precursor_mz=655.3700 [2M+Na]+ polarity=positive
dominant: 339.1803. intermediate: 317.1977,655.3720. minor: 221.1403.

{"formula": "C17H24N4O2", "smiles": "CCc1ccc(C2CC(C)CCN2C(=O)Nc2cnn(C)c2)o1", "instrument": "Bruker timsTOF Pro 2", "collision_energy": "20 eV", "ccs": "261.1"}
